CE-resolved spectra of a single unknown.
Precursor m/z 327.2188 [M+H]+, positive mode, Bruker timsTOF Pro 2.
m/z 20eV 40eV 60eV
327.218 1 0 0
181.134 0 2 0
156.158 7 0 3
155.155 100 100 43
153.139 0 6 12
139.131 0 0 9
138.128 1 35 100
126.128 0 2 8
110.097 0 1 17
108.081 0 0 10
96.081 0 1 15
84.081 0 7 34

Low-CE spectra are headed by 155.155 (C9H19N2+); high-CE spectra are headed by 138.128 (C9H16N+).
fragments	155.155 C9H19N2+; 153.139 C9H17N2+; 138.128 C9H16N+; 110.097 C7H12N+; 96.081 C6H10N+; 84.081 C5H10N+
formula	C19H26N4O
smiles	CCC1CN2CCCC2CN1C(=O)NCCc1cccc(C#N)c1
